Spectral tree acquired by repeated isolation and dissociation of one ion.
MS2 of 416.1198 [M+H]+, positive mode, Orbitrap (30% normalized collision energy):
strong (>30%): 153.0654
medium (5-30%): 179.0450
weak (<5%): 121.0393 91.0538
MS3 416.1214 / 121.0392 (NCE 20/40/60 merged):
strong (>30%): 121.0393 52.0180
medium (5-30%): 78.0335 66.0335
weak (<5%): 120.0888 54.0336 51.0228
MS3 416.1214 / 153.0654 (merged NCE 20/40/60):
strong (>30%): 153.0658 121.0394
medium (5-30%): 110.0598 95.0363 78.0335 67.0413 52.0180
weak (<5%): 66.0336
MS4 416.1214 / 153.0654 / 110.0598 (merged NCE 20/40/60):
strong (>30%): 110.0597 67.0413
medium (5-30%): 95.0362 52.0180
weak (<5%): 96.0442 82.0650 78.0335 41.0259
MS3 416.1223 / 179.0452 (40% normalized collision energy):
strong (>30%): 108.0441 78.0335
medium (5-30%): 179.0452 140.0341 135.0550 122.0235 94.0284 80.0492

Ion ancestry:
C21H17F3N3O3+, minus C15H12F3NO2 gives C6H5N2O+
C21H17F3N3O3+, minus C14H8F3NO gives C7H9N2O2+, minus CHNO gives C6H8NO+
C21H17F3N3O3+, minus C13H10F3N gives C8H7N2O3+
{"formula": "C21H16F3N3O3", "smiles": "COc1ccncc1C(=O)NC(=O)Nc1ccc(-c2ccccc2)c(C(F)(F)F)c1", "name": "S1P1 Agonist III"}
